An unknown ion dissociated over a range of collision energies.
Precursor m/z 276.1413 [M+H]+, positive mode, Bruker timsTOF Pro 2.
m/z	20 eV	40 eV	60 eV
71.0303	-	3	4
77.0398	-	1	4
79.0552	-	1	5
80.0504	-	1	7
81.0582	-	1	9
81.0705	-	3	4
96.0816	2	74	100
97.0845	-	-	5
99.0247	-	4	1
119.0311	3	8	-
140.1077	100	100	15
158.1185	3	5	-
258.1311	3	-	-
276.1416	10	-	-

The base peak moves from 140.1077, C8H14NO+, at the lowest energy to 96.0816, C6H10N+, at the highest.
- Write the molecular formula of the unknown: C13H19F2NO3
- Write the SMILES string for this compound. CC1C(C(=O)N2CCCC(CCC(=O)O)C2)C1(F)F
